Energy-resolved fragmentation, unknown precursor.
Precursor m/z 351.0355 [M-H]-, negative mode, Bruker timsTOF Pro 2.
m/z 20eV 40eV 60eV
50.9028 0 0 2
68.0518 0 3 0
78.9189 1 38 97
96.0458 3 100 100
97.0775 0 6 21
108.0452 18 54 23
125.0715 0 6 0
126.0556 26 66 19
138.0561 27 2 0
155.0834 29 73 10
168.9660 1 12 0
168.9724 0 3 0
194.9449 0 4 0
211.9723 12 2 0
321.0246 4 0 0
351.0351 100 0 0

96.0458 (C5H6NO-) becomes the base peak at high energy, while 351.0351 (C15H16BrN2O3-) holds that role at low energy.
Which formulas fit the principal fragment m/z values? 211.9723 C8H7BrNO-; 168.9660 C7H6Br-; 155.0834 C7H11N2O2-; 138.0561 C7H8NO2-; 126.0556 C6H8NO2-; 108.0452 C6H6NO-; 97.0775 C5H9N2-; 96.0458 C5H6NO-
From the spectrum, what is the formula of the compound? C15H17BrN2O3
Can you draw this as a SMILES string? O=C1COC2(CCN(C(=O)Cc3ccccc3Br)CC2)N1
